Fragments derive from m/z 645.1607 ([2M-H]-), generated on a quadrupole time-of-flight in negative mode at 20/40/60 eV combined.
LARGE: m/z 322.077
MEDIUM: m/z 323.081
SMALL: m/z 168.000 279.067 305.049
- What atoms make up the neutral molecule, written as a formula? C15H15ClFN3O2
- Fragment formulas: 322.077 C15H14ClFN3O2-
- In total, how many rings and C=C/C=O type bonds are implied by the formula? 9
